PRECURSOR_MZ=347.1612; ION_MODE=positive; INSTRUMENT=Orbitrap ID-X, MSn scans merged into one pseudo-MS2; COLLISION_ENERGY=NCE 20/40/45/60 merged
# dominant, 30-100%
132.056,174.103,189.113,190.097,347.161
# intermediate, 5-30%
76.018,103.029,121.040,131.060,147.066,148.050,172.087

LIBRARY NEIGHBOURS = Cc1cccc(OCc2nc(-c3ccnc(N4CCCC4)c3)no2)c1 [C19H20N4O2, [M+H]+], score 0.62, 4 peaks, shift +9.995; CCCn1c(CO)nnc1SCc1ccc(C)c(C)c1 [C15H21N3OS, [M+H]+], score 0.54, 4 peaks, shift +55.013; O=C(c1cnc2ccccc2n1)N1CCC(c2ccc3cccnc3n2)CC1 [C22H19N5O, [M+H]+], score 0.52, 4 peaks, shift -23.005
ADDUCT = [M+H]+
FORMULA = C19H18N6O
SMILES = c1cnc2[nH]cc(Cc3nc(-c4ccnc(N5CCCC5)c4)no3)c2c1
